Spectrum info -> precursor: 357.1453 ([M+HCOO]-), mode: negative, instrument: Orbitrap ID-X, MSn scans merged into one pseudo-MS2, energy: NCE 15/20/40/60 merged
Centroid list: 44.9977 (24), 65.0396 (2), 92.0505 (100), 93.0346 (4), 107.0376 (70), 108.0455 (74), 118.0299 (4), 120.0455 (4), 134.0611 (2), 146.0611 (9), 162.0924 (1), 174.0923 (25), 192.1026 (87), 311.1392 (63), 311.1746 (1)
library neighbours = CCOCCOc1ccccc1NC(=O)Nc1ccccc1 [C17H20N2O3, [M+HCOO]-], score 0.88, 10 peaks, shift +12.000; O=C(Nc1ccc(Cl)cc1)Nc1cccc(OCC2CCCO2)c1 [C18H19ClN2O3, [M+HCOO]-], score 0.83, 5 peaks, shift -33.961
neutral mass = 312.1474
candidate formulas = C8H18F2N8O3 (+0.3 ppm), C18H20N2O3 (-0.9 ppm), C9H22FN6O3P (-1.3 ppm), C11H20N8OS (-3.1 ppm), C13H20F4N2O2 (+3.2 ppm); 19 CHNOPSFCl formulas within 5 ppm
formula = C18H20N2O3
fragments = 192.1026 C11H14NO2-; 108.0455 C6H6NO-; 92.0505 C6H6N-
smiles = O=C(Nc1ccccc1)Nc1ccccc1OCC1CCCO1
